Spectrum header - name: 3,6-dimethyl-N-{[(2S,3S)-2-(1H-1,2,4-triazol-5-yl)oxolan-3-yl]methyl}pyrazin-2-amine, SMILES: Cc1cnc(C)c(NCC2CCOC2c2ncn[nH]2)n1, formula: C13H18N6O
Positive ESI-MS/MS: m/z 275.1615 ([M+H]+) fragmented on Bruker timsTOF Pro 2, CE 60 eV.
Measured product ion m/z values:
107.061 ... 100 = C6H7N2+; 80.051 ... 74 = C5H6N+
136.088 ... 19 = C7H10N3+; 122.072 ... 17 = C6H8N3+
83.050 ... 16 = C5H7O+; 78.035 ... 11 = C5H4N+
95.061 ... 9 = C5H7N2+; 82.041 ... 9 = C3H4N3+
96.020 ... 9 = C3H2N3O+; 134.072 ... 8 = C7H8N3+
120.056 ... 7 = C6H6N3+; 124.088 ... 7 = C6H10N3+
108.056 ... 6 = C5H6N3+; 96.056 ... 6 = C4H6N3+
98.036 ... 5 = C3H4N3O+; 109.077 ... 5 = C6H9N2+
152.083 ... 5 = C7H10N3O+; 109.063 ... 4
92.050 ... 3 = C6H6N+; 97.077 ... 3
